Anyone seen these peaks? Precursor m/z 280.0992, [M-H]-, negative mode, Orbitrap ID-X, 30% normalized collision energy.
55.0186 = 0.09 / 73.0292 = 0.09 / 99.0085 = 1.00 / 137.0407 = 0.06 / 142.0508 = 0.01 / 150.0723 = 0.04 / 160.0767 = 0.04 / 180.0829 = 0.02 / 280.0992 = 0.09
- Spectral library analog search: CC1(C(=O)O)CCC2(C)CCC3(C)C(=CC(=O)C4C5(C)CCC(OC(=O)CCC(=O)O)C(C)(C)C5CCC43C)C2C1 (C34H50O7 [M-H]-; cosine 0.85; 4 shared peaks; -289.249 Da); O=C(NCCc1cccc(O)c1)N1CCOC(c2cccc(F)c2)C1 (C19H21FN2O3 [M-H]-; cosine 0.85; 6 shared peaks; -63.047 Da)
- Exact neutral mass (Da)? 281.1063
- Formula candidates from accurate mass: C14H16FNO4 (+0.5 ppm), C12H18F3NOS (+1.3 ppm), C10H21ClN3O2P (+1.7 ppm), C11H17F2NO5 (-3.6 ppm), C8H20N5O2PS (-3.8 ppm); 13 CHNOPSFCl formulas within 5 ppm
- Best-fit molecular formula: C14H16FNO4
- Formula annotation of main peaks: 160.0767 C10H10NO-; 137.0407 C8H6FO-; 99.0085 C4H3O3-; 73.0292 C3H5O2-; 55.0186 C3H3O-
- 2D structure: O=C(O)CCC(=O)N1CCOC(c2ccc(F)cc2)C1
